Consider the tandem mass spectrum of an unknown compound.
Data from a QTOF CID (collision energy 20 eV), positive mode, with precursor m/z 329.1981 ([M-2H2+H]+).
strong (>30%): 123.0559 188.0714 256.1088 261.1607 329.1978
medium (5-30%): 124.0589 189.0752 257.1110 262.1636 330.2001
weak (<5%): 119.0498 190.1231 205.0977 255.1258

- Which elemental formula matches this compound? C18H28N4O2
- What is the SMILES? CCN(CC(=O)N1CCC(Oc2cccnc2N(C)C)C1)C1CC1
